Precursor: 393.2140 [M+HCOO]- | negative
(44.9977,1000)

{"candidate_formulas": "C18H28N4O3 (-1.0 ppm), C13H28F4N4O2 (+2.8 ppm), C11H25FN10O2 (+3.4 ppm), C18H31ClF2N2 (+4.1 ppm); 11 CHNOPSFCl formulas within 5 ppm", "formula": "C18H28N4O3", "precursor_ion": "C19H29N4O5-", "groups": "amide, alcohol, tertiary amine, urea, benzene ring, piperidine", "smiles": "N1(CC(O)c2ccccc2)CCC(CNC(=O)CNC(=O)NC)CC1", "instrument": "Orbitrap ID-X", "collision_energy": "NCE 60%"}
